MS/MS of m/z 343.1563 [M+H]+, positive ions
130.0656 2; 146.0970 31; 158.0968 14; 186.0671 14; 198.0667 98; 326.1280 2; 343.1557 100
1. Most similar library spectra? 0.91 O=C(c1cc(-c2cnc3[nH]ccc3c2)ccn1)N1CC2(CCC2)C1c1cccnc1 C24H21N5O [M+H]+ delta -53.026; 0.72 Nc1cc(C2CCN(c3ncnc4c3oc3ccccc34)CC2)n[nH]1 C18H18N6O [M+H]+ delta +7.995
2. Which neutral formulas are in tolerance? C18H27FOS2 (+0.8 ppm), C21H18N4O (+2.8 ppm), C17H23FO6 (+3.4 ppm); 52 CHNOPSFCl formulas within 10 ppm
3. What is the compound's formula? C21H18N4O
4. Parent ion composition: C21H19N4O+
5. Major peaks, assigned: 198.0667 C11H8N3O+; 186.0671 C10H8N3O+; 146.0970 C10H12N+
6. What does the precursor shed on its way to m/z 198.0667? C10H11N
7. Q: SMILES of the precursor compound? c1cncc(C2N(c3ncnc4c3oc3ccccc34)CC23CCC3)c1
8. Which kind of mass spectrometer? Bruker timsTOF Pro 2
9. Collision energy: 20 eV
10. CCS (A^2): 182.5
